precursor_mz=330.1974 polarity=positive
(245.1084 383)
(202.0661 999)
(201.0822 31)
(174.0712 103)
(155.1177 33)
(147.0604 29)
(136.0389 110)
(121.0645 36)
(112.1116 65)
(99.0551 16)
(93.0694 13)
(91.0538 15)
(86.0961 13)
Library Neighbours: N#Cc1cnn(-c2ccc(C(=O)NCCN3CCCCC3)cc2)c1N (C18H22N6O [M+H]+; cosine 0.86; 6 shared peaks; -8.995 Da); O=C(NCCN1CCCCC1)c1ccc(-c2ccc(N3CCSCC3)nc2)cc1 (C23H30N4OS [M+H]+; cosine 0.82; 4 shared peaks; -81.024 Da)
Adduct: [M+H]+
Neutral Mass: 329.1903
Candidate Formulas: C9H22F3N9O (+0.6 ppm), C19H24FN3O (-0.7 ppm), C14H27N5O2S (+4.8 ppm); 11 CHNOPSFCl formulas within 5 ppm
Formula: C19H24FN3O
Fragments: 245.1084 C14H14FN2O+, 202.0661 C12H9FNO+, 201.0822 C12H10FN2+, 174.0712 C11H9FN+, 155.1177 C8H15N2O+, 112.1116 C7H14N+
Smiles: n1(C)cc(-c2ccc(F)cc2)cc1C(=O)NCCN1CCCCC1
Name: 4-(4-FLUOROPHENYL)-1-METHYL-N-[2-(PIPERIDIN-1-YL)ETHYL]-1H-PYRROLE-2-CARBOXAMIDE
Instrument: Orbitrap ID-X
Collision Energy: NCE 60%
